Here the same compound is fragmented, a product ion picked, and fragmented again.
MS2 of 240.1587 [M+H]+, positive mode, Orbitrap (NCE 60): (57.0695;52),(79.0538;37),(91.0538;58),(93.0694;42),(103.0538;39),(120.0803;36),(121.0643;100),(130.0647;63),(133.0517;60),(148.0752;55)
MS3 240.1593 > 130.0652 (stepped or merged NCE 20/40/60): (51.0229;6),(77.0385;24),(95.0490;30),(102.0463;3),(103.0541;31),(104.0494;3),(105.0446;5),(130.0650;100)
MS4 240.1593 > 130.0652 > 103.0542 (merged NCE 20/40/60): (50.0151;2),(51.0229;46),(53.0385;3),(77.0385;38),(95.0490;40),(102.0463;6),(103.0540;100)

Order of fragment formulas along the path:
C13H22NO3+ -(C4H14O3)-> C9H8N+ -(CHN)-> C8H7+
Neutral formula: C13H21NO3
What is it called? Salbutamol
Propose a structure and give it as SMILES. C(O)(CNC(C)(C)C)c1ccc(O)c(CO)c1
